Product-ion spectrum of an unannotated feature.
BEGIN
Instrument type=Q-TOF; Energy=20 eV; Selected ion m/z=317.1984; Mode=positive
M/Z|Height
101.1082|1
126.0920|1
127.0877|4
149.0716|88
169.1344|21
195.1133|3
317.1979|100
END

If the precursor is [M+H]+, then M = 317.1984 - 1.0073 = 316.1911 Da.
My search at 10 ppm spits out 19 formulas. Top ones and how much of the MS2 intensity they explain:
C10H24N10S +1.6 ppm, 96%
C17H24N4O2 +3.8 ppm, 100%
C12H25ClN8 +6.5 ppm, 96%
C12H22F2N8 -7.7 ppm, 96%
C10H21FN10O +8.7 ppm, 100%
Rather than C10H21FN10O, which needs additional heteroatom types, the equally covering C17H24N4O2 is selected (+3.8 ppm, RDBE 8).
Main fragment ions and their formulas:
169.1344 C9H17N2O+, loss of C8H8N2O
149.0716 C8H9N2O+, loss of C9H16N2O
127.0877 C6H11N2O+, loss of C11H14N2O
We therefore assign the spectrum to Cc1ccc(NC(=O)N2CCCN(C(=O)C3CC3)CC2)c(C)n1, a compound of formula C17H24N4O2.
